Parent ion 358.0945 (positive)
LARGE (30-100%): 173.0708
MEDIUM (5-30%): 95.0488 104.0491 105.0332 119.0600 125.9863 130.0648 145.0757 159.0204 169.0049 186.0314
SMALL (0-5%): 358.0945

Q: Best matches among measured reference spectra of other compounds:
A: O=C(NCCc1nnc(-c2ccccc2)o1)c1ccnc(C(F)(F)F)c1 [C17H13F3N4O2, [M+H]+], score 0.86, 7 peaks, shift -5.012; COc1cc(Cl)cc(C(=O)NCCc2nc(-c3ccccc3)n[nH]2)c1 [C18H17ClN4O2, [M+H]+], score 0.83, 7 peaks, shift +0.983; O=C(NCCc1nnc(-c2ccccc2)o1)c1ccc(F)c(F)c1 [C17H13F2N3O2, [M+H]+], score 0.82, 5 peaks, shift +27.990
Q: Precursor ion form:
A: [M+H]+
Q: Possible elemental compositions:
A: C15H20Cl2F3NO (-0.5 ppm), C18H16ClN3O3 (-2.2 ppm), C11H12F5N5O3 (+3.3 ppm); 52 CHNOPSFCl formulas within 5 ppm
Q: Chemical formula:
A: C18H16ClN3O3
Q: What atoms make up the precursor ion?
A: C18H17ClN3O3+
Q: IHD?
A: 12
Q: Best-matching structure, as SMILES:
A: c1c(OC)cc(Cl)cc1C(=O)NCCc1nnc(-c2ccccc2)o1
Q: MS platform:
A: Orbitrap ID-X
Q: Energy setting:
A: merged NCE 20/30/60
